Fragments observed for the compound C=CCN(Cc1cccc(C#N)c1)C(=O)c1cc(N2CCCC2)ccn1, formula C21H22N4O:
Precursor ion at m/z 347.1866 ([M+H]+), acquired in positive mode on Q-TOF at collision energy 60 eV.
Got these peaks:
peak_mz	Rel. Int. (%)	Ion
147.092	100	C9H11N2+
116.050	32	C8H6N+
120.081	22
130.066	17	C9H8N+
105.045	17	C6H5N2+
119.061	16	C7H7N2+
121.078	12	C7H9N2+
89.039	12	C7H5+
Collision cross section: 187.2
